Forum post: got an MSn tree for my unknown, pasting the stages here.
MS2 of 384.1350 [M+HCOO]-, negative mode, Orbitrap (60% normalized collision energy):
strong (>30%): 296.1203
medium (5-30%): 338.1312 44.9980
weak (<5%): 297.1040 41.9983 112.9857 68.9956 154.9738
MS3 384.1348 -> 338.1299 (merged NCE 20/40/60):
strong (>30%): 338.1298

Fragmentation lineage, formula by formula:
C23H18N3O3- -(CH2O2)-> C22H16N3O-
{"formula": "C22H17N3O", "smiles": "CC(=O)Nc1ccc2nc(-c3ccccc3)c(-c3ccccc3)nc2c1"}
